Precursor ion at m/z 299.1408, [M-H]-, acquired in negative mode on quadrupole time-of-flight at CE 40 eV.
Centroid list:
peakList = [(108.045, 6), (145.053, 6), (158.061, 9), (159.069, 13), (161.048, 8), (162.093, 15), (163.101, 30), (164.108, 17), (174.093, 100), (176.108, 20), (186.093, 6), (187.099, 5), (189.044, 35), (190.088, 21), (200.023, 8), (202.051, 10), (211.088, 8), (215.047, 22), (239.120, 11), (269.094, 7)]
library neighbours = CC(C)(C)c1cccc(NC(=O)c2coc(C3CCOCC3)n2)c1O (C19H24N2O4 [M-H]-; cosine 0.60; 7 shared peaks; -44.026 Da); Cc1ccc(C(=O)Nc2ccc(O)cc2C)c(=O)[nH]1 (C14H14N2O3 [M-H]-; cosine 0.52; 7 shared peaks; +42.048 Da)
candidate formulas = C17H20N2O3 (+2.3 ppm), C14H27ClF2S (-3.1 ppm), C13H24F3O2P (+4.9 ppm), C13H26ClFO4 (-7.6 ppm); 32 CHNOPSFCl formulas within 10 ppm
formula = C17H20N2O3
fragments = 215.047 C11H7N2O3-, 190.088 C11H12NO2-, 176.108 C11H14NO-, 174.093 C11H12NO-, 164.108 C10H14NO-, 163.101 C10H13NO-, 162.093 C10H12NO-, 159.069 C10H9NO-
rdbe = 9
smiles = Cc1cc(O)c(C(C)C)cc1NC(=O)c1conc1C1CC1
